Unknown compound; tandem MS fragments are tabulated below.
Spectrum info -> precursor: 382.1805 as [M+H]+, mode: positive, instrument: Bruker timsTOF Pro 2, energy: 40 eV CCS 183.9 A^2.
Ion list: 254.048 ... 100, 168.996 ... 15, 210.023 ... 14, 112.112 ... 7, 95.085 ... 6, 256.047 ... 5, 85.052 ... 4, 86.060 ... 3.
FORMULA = C18H27N3O4S
SMILES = C1CC(N)C(C)(C)CN1S(=O)(=O)c1ccccc1C(=O)N1CCOCC1
NAME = 3,3-dimethyl-1-[2-(morpholine-4-carbonyl)benzenesulfonyl]piperidin-4-amine
